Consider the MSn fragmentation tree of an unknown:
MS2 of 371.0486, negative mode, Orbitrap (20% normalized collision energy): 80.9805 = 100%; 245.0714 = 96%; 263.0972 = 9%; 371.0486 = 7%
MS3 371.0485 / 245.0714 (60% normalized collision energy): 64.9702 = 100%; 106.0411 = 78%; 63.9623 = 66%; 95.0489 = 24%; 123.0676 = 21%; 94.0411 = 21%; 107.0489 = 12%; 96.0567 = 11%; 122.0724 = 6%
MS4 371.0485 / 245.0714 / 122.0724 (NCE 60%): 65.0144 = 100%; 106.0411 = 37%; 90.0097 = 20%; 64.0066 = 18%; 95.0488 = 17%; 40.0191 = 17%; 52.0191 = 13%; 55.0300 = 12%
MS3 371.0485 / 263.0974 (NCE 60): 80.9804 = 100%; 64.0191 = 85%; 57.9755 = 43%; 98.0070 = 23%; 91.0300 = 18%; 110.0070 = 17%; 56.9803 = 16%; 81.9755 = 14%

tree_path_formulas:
C13H15N4O5S2-, minus C5H2O2S gives C8H13N4O3S-, minus C2H5NO3S gives C6H8N3-
1. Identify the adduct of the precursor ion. [M-H]-
2. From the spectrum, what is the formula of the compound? C13H16N4O5S2
3. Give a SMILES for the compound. COCCn1nnc2c1CCN(S(=O)(=O)c1cc(C(=O)O)cs1)C2
